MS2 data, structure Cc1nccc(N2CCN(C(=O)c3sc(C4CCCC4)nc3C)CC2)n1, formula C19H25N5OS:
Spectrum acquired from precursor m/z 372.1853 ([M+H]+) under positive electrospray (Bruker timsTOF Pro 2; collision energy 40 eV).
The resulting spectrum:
194.064;100 C10H12NOS+ / 263.122;45 C14H19N2OS+ / 372.186;38 C19H26N5OS+ / 166.069;30 C9H12NS+ / 136.087;6 C7H10N3+ / 179.129;6 C9H15N4+
CCS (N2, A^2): 200.4
